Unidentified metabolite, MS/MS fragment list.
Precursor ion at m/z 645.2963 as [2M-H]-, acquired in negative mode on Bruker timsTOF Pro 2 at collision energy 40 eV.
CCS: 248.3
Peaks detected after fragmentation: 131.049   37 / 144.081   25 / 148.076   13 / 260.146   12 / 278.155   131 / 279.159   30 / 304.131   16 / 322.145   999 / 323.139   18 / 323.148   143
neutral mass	323.1521
precursor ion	C40H41N2O6-
fragments	322.145 C20H20NO3-, 278.155 C19H20NO-, 131.049 C9H7O-
formula	C20H21NO3
rdbe	11
groups	carboxylic acid; amide; benzene ring
smiles	c1ccc(C(=O)O)c(CCC(=O)N2Cc3ccccc3C2CC)c1
name	2-[3-(1-ethyl-2,3-dihydro-1H-isoindol-2-yl)-3-oxopropyl]benzoic acid
